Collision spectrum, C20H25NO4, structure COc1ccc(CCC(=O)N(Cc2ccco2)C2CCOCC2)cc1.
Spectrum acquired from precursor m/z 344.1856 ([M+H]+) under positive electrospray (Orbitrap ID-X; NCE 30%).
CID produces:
- above 30% of base peak: 81.0330 [C5H5O+] 114.0909 [C6H12NO+]
- 5-30%: 70.0647 [C4H8N+] 121.0643 [C8H9O+]
- below 5%: 53.0383 [C4H5+] 83.0487 [C5H7O+]
